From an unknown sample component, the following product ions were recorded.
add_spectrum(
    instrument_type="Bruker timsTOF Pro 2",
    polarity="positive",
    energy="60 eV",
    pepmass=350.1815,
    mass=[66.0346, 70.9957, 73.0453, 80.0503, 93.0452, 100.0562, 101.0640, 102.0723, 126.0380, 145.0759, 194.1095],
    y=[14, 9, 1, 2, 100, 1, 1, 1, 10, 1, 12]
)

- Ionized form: [M+H]+
- So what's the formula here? C17H24FN5S
- Please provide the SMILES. CCc1nc(CN(C)CC2CC(F)CN2Cc2cncnc2)cs1
